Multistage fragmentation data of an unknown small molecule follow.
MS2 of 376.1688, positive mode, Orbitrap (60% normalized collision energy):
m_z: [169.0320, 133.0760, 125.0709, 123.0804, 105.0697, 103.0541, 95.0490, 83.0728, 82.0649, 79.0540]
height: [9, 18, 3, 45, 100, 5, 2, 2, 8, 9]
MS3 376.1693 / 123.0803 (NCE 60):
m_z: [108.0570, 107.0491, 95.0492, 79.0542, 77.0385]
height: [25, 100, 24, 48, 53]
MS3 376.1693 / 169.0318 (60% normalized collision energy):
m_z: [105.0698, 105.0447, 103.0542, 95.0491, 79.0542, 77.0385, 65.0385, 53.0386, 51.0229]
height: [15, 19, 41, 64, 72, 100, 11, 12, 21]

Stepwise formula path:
C19H26N3O3S+, minus C11H17N3O gives C8H9O2S+
1. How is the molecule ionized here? [M+H]+
2. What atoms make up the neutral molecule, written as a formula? C19H25N3O3S
3. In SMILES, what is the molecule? Cc1ccc(C)c(S(=O)(=O)N2CCCC(Oc3cc(C)nc(C)n3)C2)c1
